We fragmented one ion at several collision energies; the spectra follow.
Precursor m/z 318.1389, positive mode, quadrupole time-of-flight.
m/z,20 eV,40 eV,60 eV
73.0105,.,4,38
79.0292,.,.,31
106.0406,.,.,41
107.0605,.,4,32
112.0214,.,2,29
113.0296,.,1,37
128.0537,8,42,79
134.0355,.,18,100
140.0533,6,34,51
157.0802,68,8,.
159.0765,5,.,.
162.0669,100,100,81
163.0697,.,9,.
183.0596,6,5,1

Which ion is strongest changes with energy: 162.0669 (C8H8N3O+) at the low end, 134.0355 (C6H4N3O+) at the high end.
Adduct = [M+H]+
Fragments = 162.0669 C8H8N3O+, 157.0802 C7H13N2S+, 140.0533 C7H10NS+, 134.0355 C6H4N3O+, 128.0537 C6H10NS+, 113.0296 C5H7NS+, 112.0214 C5H6NS+, 107.0605 C6H7N2+
Formula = C15H19N5OS
Smiles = Cc1cnc(C(C)CNC(=O)Nc2cnc(C3CC3)nc2)s1
